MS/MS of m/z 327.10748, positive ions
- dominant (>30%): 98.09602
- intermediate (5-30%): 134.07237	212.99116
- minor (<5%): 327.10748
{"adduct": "[M+H]+", "formula": "C15H23BrN2O", "fragments": "212.99116 C9H10BrO+; 134.07237 C9H10O+; 98.09602 C6H12N+", "smiles": "CCOc1ccc(Br)cc1CNCC1CCNCC1", "instrument": "Orbitrap ID-X", "collision_energy": "NCE 30"}
